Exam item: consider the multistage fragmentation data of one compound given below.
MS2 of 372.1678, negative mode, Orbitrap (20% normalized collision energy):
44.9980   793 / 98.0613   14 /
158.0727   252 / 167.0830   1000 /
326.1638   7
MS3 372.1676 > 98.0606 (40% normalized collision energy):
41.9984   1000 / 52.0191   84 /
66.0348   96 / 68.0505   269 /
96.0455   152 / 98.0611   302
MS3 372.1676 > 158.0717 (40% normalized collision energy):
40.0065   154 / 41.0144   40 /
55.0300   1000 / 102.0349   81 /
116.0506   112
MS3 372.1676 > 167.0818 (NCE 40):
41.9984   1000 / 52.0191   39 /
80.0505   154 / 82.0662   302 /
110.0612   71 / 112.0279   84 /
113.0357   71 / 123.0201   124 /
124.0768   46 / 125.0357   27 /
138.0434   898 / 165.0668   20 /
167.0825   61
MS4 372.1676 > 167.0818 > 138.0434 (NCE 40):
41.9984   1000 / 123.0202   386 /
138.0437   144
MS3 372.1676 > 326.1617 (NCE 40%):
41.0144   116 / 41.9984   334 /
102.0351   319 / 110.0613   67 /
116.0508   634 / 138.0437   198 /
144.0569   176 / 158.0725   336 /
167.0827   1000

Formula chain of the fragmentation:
C18H22N5O4- -(C13H14N4O3)-> C5H8NO-
C18H22N5O4- -(C9H14N2O4)-> C9H8N3-
C18H22N5O4- -(C10H11N3O2)-> C8H11N2O2- -(C2H5)-> C6H6N2O2-
C18H22N5O4- -(CH2O2)-> C17H20N5O2-
Precursor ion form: [M+HCOO]-
Which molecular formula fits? C17H21N5O2
Identify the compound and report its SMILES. CNC(=O)C1CCCCN1C(=O)Cn1cnc(-c2ccccc2)n1
